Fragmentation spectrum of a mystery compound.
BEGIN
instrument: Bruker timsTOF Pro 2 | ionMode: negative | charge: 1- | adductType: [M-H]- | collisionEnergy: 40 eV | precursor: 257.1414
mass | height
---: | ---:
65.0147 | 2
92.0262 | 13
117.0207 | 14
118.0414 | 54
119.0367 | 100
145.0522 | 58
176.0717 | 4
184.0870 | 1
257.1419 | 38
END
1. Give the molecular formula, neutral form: C14H18N4O
2. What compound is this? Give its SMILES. N#Cc1cnc(NC2CCOC3(CCCC3)C2)cn1
